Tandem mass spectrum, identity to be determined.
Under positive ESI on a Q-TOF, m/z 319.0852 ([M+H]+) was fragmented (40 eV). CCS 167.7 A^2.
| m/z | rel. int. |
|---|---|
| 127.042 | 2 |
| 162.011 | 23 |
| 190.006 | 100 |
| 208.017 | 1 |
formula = C16H15ClN2O3
rdbe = 10
smiles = O=C(O)C1CCCN(C(=O)c2cc(Cl)cc3cccnc23)C1
name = 1-(6-chloroquinoline-8-carbonyl)piperidine-3-carboxylic acid
